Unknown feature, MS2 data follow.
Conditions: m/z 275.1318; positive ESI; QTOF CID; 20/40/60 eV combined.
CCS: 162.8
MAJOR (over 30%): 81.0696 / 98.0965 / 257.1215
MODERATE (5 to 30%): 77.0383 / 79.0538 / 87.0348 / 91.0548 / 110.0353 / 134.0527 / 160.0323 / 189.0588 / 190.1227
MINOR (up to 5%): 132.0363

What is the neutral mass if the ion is [M+H]+? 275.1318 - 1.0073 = 274.1245 Da.
Mass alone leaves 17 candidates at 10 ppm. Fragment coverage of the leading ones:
C12H20FN2O2P -0.4 ppm, 100%
C11H16F2N4O2 +1.4 ppm, 100%
C14H15FN4O +5.6 ppm, 100%
While C11H16F2N4O2 and C14H15FN4O explain an equal share of the peaks, the assignment goes to C11H16F2N4O2 (+1.4 ppm, RDBE 5).
Sub-formulas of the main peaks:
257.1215 C11H15F2N4O+, loss of water (H2O)
189.0588 C6H7F2N4O+, loss of C5H10O
160.0323 C5H4F2N3O+, loss of C6H13NO
134.0527 C4H6F2N3+, loss of C7H11NO2
110.0353 C4H4N3O+, loss of C7H13F2NO
98.0965 C6H12N+, loss of C5H5F2N3O2
81.0696 C6H9+, loss of C5H8F2N4O2
79.0538 C6H7+, loss of C5H10F2N4O2
77.0383 C6H5+, loss of C5H12F2N4O2
Structural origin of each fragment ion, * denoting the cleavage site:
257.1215 *C1CCCC1CNC(=O)Nc1cnn(C(F)F)c1
189.0588 *CNC(=O)Nc1cnn(C(F)F)c1
160.0323 *C(=O)Nc1cnn(C(F)F)c1
134.0527 *Nc1cnn(C(F)F)c1
Identified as O=C(NCC1CCCC1O)Nc1cnn(C(F)F)c1 (molecular formula C11H16F2N4O2).
